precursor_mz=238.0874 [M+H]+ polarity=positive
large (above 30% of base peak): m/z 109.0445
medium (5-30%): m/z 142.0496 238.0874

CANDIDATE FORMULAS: C12H12FNO3 (0.0 ppm), C9H17Cl2N3 (+0.7 ppm), C8H11N7S (+1.9 ppm), C7H13ClFN5O (+3.6 ppm), C6H13FN5O2P (+4.4 ppm); 8 CHNOPSFCl formulas within 5 ppm
FORMULA: C12H12FNO3
PRECURSOR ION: C12H13FNO3+
FRAGMENTS: 142.0496 C6H8NO3+; 109.0445 C7H6F+
DIAGNOSTIC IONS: 109.0445 = fluorobenzyl
RDBE: 7
GROUPS: carboxylic acid; lactam; benzene ring; aryl fluoride
SMILES: O=C(O)C1CC(=O)N(Cc2cccc(F)c2)C1
INSTRUMENT: Orbitrap ID-X
COLLISION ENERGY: 20% (normalized)
